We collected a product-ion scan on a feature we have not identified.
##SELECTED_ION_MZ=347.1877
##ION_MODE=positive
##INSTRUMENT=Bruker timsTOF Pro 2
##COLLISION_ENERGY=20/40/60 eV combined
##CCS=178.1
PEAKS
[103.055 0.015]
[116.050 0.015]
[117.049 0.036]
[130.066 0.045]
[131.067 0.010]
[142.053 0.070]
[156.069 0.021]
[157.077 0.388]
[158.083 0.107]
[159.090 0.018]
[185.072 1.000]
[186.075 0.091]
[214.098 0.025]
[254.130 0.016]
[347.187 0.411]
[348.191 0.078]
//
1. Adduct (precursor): [M+H]+
2. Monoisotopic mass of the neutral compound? 346.1794
3. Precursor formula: C21H23N4O+
4. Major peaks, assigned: 185.072 C11H9N2O+; 157.077 C10H9N2+; 142.053 C9H6N2+; 130.066 C9H8N+
5. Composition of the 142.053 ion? C9H6N2+
6. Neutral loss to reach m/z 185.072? C10H14N2
7. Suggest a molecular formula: C21H22N4O
8. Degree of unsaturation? 13
9. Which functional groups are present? amide; aniline nitrogen; benzene ring; pyrrolidine
10. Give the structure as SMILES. Cc1nc2ccc(C(=O)N3CCC(Nc4ccccc4)C3)cc2nc1C
